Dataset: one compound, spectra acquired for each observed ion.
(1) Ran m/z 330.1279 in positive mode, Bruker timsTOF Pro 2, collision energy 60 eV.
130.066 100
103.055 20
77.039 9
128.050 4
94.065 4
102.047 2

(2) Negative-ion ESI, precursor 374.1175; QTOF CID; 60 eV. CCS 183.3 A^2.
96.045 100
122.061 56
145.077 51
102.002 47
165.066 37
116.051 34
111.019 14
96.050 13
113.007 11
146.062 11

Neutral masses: 329.1206 from 330.1279 as [M+H]+, 329.1193 from 374.1175 as [M+HCOO]-.
- Anyone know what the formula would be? C17H19N3O2S
- Which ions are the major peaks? from the [M+HCOO]- precursor, 165.066 C8H9N2O2-; 145.077 C9H9N2-; 122.061 C7H8NO-; 102.002 C3H4NOS-; 96.045 C5H6NO-
- Give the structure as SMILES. CC12CCC(=O)N1C(C(=O)NCc1cc3ccccc3[nH]1)CS2
